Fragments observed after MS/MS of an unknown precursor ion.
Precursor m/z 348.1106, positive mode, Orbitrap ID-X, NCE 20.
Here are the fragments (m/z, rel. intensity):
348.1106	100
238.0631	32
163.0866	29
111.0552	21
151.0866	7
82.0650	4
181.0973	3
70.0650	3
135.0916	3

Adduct [M+H]+ -> M = 348.1106 - 1.0073 = 347.1033 Da
Got 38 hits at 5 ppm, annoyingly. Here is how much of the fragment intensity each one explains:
C16H18N3O4P -0.5 ppm, 100%
C15H14FN5O4 +1.0 ppm, 100%
C17H18ClN3O3 -1.0 ppm, 100%
C12H19Cl2N7O +1.5 ppm, 100%
C18H13N5O3 +4.3 ppm, 100%
Same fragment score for C17H18ClN3O3 and C18H13N5O3; reported formula C17H18ClN3O3 (error -1.0 ppm, RDBE 10).
Fragment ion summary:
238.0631 C12H13ClNO2+, loss of C5H6N2O
163.0866 C9H11N2O+, loss of C8H8ClNO2
151.0866 C8H11N2O+, loss of C9H8ClNO2
111.0552 C5H7N2O+, loss of C12H12ClNO2
82.0650 C5H8N+, loss of C12H11ClN2O3
Compound: Cc1ccc(=O)n(CC2CN(C(=O)COc3cccc(Cl)c3)C2)n1; Formula: C17H18ClN3O3
